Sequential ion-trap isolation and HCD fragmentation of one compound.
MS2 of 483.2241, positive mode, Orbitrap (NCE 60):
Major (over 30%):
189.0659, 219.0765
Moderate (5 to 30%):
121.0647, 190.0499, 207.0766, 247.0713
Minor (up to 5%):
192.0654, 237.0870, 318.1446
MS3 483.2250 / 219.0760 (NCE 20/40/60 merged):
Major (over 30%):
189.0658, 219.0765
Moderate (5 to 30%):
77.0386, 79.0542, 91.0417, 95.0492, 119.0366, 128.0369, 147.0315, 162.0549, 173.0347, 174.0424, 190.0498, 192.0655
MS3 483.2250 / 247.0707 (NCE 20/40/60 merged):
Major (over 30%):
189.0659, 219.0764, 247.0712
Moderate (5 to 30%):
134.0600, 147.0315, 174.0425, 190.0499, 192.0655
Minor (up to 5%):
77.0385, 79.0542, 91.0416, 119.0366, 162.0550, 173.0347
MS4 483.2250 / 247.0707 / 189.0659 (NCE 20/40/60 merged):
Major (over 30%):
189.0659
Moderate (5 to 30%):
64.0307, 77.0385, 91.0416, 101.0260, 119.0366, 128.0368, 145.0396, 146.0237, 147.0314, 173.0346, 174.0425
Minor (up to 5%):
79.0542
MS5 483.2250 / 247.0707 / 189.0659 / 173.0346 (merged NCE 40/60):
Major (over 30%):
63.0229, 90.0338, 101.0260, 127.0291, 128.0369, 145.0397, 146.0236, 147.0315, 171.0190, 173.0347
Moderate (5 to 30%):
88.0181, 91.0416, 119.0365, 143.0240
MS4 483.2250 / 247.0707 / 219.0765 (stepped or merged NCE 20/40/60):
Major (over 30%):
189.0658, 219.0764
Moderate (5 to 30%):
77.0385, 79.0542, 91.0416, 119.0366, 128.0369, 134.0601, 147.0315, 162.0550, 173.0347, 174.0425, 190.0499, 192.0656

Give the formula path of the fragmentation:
C25H31N4O6+, minus C14H20N2O3 gives C11H11N2O3+
C25H31N4O6+, minus C13H20N2O2 gives C12H11N2O4+, minus C2H2O2 gives C10H9N2O2+, minus CH4 gives C9H5N2O2+
C25H31N4O6+, minus C13H20N2O2 gives C12H11N2O4+, minus CO gives C11H11N2O3+
1. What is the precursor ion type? [M+H]+
2. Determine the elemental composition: C25H30N4O6
3. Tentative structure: C(=O)(NCCc1ccc(O)cc1)C(NC(=O)Cn1cnc2cc(OC)c(OC)cc2c1=O)C(C)C
